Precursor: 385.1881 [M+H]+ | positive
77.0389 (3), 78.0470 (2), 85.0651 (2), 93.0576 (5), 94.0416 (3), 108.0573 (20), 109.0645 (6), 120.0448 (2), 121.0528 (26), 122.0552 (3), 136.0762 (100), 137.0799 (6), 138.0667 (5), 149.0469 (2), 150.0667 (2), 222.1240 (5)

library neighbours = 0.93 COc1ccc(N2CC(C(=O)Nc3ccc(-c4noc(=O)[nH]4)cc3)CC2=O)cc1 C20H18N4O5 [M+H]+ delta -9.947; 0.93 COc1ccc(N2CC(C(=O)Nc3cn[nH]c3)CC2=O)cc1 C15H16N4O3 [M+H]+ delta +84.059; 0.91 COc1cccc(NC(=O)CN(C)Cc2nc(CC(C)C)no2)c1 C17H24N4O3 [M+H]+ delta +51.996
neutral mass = 384.1798
candidate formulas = C18H29N2O5P (-1.5 ppm), C20H24N4O4 (+2.8 ppm), C10H22F6N8O (-3.3 ppm), C17H26ClFN6O (-8.4 ppm); 81 CHNOPSFCl formulas within 10 ppm
formula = C20H24N4O4
precursor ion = C20H25N4O4+
rdbe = 11
smiles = c1c(NC(=O)C2CC(=O)N(c3ccc(OC)cc3)C2)cnn1CC1CCCO1
instrument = Bruker timsTOF Pro 2
collision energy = 60 eV
ccs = 201.6
